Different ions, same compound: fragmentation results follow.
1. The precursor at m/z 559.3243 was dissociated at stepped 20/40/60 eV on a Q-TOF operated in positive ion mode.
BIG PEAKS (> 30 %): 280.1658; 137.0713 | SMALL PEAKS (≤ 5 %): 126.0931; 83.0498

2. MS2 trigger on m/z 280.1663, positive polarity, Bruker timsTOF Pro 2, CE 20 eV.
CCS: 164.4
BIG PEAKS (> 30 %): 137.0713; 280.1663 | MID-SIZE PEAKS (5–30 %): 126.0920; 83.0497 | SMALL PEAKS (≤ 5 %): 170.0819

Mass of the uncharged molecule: 279.1585 from 559.3243 as [2M+H]+, 279.1590 from 280.1663 as [M+H]+.
{"formula": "C14H21N3O3", "fragments": "from the [M+H]+ precursor, 137.0713 C7H9N2O+; 126.0920 C7H12NO+; 83.0497 C5H7O+", "smiles": "CCc1nn(C)cc1C(=O)N1CCOC2(CCOC2)C1", "name": "9-(3-ethyl-1-methyl-1H-pyrazole-4-carbonyl)-2,6-dioxa-9-azaspiro[4.5]decane"}
